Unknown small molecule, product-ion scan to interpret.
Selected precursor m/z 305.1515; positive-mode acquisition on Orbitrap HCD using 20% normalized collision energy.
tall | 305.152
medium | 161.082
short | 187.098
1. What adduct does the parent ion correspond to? [M+H]+
2. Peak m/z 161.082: C8H9N4+
3. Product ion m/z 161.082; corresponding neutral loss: C9H8N2
4. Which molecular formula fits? C17H16N6
5. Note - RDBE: 13
6. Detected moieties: aniline nitrogen; nitrile; benzene ring; piperazine; pyrimidine
7. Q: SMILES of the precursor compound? N#Cc1ccccc1N1CCN(c2ncnc3[nH]ccc23)CC1
